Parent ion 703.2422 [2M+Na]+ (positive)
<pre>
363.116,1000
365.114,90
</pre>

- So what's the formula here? C16H21FN2O3S
- Instrument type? Bruker timsTOF Pro 2
- Which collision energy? 20 eV
- Collision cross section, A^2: 245.7
